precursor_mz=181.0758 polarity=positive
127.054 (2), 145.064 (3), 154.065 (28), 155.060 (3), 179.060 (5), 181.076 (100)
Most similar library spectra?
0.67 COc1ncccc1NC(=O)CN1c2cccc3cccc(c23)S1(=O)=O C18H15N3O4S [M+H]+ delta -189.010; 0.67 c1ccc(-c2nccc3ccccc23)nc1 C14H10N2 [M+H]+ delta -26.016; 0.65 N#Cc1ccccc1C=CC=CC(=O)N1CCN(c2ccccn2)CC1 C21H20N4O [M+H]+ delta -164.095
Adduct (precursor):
[M+H]+
Molecule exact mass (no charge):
180.0687
What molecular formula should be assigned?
C12H8N2
Which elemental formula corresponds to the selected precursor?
C12H9N2+
Identify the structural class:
Organoheterocyclic compounds > Phenanthrolines
What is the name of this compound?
1,10-phenanthroline
Output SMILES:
c1cnc2c(c1)ccc1cccnc12
Instrument:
Orbitrap ID-X
CE:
60% (normalized)
